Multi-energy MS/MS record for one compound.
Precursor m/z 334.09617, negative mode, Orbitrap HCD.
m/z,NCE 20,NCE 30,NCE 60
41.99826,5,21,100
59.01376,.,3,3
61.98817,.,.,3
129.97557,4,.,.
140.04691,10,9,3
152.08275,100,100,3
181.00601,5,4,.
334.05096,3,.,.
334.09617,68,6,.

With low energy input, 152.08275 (C7H10N3O-) is the prominent product ion; with high energy input, 41.99826 (CNO-) is.
ADDUCT: [M-H]-
FRAGMENTS: 152.08275 C7H10N3O-, 41.99826 CNO-
FORMULA: C16H18ClN3O3
SMILES: Cc1nn(C)c(C)c1C(=O)NC(CC(=O)O)c1cccc(Cl)c1
